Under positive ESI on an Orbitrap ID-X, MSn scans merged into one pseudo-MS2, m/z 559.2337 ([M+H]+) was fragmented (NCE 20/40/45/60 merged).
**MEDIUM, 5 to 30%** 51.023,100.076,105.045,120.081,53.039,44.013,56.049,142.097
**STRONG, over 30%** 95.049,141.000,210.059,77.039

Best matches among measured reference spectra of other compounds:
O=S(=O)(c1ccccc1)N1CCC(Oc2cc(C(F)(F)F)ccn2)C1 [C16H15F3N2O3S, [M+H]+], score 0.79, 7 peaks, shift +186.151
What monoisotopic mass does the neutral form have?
558.2261
Identify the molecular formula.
C26H34N6O6S
Can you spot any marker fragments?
120.081 = phenylalanine immonium, 77.039 = phenyl
Proposed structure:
NC(N)=NCCCCC(=O)Nc1ccc(CC(NC(=O)C2CCCN2S(=O)(=O)c2ccccc2)C(=O)O)cc1
